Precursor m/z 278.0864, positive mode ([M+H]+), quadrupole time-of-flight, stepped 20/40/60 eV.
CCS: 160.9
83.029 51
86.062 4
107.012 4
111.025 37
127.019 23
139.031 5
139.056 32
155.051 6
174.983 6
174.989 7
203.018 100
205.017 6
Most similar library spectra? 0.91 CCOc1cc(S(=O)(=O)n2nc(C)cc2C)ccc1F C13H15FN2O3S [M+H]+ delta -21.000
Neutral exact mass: 277.0784
Top-ranked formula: C11H16FNO4S
Determine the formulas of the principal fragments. 203.018 C8H8FO3S+, 139.056 C8H8FO+, 139.031 C3H9NO3S+, 83.029 C5H4F+
Predicted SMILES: CCOc1cc(S(=O)(=O)NCC(C)O)ccc1F
